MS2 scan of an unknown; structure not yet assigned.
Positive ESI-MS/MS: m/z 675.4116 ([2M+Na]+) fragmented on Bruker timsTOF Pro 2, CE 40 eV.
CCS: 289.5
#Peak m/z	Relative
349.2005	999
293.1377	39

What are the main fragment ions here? 349.2005 C19H26N4NaO+; 293.1377 C15H18N4NaO+. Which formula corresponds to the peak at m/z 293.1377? C15H18N4NaO+. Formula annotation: C19H26N4O. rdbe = 9. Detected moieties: amide, benzene ring, piperidine. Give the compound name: 1-(1-tert-butyl-1H-1,2,4-triazole-3-carbonyl)-4-(2-methylphenyl)piperidine. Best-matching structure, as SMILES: Cc1ccccc1C1CCN(C(=O)c2ncn(C(C)(C)C)n2)CC1.
